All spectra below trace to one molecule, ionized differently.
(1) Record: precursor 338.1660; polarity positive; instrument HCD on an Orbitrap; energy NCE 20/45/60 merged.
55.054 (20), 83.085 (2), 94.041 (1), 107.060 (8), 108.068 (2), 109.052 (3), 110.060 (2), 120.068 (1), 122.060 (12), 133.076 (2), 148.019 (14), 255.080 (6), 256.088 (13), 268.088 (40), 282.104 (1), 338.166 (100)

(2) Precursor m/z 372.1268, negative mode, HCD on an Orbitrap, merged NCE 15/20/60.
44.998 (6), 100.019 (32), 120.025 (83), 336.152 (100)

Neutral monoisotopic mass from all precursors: 337.1587 from 338.1660 as [M+H]+; 337.1574 from 372.1268 as [M+Cl]-.
What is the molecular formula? C20H20FN3O. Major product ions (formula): from the [M+H]+ precursor, 268.088 C15H11FN3O+; 256.088 C14H11FN3O+; 148.019 C8H3FNO+; 122.060 C7H8NO+; 55.054 C4H7+. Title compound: 4-cyano-2-fluoro-N-[4-(2-methylpiperidin-1-yl)phenyl]benzamide. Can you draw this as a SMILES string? CC1CCCCN1c1ccc(NC(=O)c2ccc(C#N)cc2F)cc1.
